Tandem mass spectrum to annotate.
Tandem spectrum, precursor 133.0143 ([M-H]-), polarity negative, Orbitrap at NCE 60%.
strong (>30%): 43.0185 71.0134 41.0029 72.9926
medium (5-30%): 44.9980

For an [M-H]- ion, the uncharged species has mass 133.0143 + 1.0073 = 134.0216 Da.
Searching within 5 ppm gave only C4H6O5 (+0.4 ppm, RDBE 2), so the assignment is unambiguous.
Formulas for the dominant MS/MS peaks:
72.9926 C2HO3-, loss of acetic acid (C2H4O2)
71.0134 C3H3O2-, loss of CH2O3
44.9980 CHO2-, loss of C3H4O3
43.0185 C2H3O-, loss of C2H2O4
41.0029 C2HO-, loss of C2H4O4
Cleaved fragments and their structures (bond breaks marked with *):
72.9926 *C(O)C(=O)O
So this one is malic acid, C4H6O5, with SMILES O=C(O)CC(O)C(=O)O.
